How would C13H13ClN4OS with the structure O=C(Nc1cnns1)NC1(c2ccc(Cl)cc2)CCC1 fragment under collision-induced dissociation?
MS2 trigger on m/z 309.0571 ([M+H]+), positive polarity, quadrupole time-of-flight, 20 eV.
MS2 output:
strong (>30%): 102.012 145.018
medium (5-30%): 309.058 165.047
weak (<5%): 127.991
Collision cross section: 168.7
